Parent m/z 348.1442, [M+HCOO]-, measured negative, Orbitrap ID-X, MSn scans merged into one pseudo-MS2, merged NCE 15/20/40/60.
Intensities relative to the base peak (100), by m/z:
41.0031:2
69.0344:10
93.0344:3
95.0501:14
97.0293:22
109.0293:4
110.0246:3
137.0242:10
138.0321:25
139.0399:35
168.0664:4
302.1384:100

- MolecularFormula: C17H21NO4
- Name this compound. fenoterol
- Suggested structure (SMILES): CC(Cc1ccc(O)cc1)NCC(O)c1cc(O)cc(O)c1
